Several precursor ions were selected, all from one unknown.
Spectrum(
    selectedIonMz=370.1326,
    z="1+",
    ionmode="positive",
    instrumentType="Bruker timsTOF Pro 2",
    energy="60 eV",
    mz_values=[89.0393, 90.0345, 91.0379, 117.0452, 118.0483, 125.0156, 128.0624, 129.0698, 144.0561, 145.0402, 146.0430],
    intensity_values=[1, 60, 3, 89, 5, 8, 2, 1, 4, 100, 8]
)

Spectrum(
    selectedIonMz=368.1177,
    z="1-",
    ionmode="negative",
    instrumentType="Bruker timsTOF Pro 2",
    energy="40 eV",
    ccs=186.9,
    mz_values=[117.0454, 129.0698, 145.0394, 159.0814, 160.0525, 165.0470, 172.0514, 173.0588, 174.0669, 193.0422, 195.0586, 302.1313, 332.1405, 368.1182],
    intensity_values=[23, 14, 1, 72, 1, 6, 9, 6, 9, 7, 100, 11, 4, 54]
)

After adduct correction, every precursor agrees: 369.1253 from 370.1326 as [M+H]+; 369.1250 from 368.1177 as [M-H]-.
1. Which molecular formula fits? C20H20ClN3O2
2. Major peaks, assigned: from the [M-H]- precursor, 302.1313 C19H16N3O-; 195.0586 C11H12ClO-; 159.0814 C11H11O-; 129.0698 C10H9-; 117.0454 C7H5N2-
3. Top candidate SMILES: c12[nH]ncc1cccc2C(=O)NCC1(c2ccc(Cl)cc2)CCOCC1
4. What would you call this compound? N-{[4-(4-chlorophenyl)oxan-4-yl]methyl}-1H-indazole-7-carboxamide
